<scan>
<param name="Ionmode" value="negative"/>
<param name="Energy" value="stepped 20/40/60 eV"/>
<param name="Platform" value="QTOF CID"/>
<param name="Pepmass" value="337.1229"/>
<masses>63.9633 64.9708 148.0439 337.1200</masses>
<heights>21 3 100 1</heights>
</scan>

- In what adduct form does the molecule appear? [M-H]-
- Which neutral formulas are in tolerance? C16H22N2O4S (+0.4 ppm), C14H24FO6P (+2.1 ppm), C13H20F2N2O6 (+3.6 ppm); 66 CHNOPSFCl formulas within 10 ppm
- What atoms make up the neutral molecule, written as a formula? C16H22N2O4S
- Looking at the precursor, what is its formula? C16H21N2O4S-
- Annotated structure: O=C(NC1CCCOc2ccccc21)N1CCCS(=O)(=O)CC1
